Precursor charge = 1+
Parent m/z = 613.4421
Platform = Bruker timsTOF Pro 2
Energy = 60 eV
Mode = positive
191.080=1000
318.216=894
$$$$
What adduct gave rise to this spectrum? [2M+Na]+
What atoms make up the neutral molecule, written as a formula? C16H29N3O2
Give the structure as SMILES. CC1CCC(N(C)C(=O)NCC(=O)N2CCCCC2)CC1
